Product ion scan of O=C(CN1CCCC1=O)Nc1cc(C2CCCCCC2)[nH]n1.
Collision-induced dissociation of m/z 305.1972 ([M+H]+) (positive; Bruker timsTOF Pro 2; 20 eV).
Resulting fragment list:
m/z:126.0556 intensity:100 assignment:C6H8NO2+, m/z:98.0605 intensity:67 assignment:C5H8NO+, m/z:305.1980 intensity:61 assignment:C16H25N4O2+, m/z:180.1504 intensity:52 assignment:C10H18N3+, m/z:287.1869 intensity:17 assignment:C16H23N4O+
